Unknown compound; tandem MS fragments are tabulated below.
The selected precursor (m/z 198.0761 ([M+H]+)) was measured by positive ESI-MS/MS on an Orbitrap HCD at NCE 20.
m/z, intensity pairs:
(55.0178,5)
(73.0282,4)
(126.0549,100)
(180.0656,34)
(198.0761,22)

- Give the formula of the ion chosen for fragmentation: C9H12NO4+
- Main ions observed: 180.0656 C9H10NO3+, 126.0549 C6H8NO2+, 55.0178 C3H3O+
- Formula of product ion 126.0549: C6H8NO2+
- Losses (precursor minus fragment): H2O (water) to 180.0656
- Best-fit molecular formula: C9H11NO4
- What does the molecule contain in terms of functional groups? carboxylic acid, pyridine
- Which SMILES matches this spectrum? Cc1cc(O)cc(=O)n1CCC(=O)O
- Which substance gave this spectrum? 3-(4-hydroxy-6-methyl-2-oxo-1,2-dihydropyridin-1-yl)propanoic acid
